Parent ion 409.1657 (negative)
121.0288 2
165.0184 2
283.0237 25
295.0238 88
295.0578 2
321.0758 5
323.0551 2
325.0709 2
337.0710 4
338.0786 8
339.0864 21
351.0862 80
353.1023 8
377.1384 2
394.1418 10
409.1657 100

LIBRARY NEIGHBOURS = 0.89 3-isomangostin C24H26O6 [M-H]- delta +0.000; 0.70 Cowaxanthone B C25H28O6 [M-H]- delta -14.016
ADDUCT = [M-H]-
NEUTRAL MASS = 410.1729
CANDIDATE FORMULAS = C24H26O6 (+0.1 ppm), C17H31F5OS2 (-1.6 ppm), C15H20F2N10O2 (-2.2 ppm), C13H28ClN8O3P (+4.7 ppm); 69 CHNOPSFCl formulas within 5 ppm
FORMULA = C24H26O6
PRECURSOR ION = C24H25O6-
SMILES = COc1c(O)cc2oc3cc(O)c4c(c3c(=O)c2c1CC=C(C)C)OC(C)(C)CC4
NAME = 1-Isomangostin
REPORTED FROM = Garcinia mangostana
INSTRUMENT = Orbitrap ID-X
COLLISION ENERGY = merged NCE 20/45/60
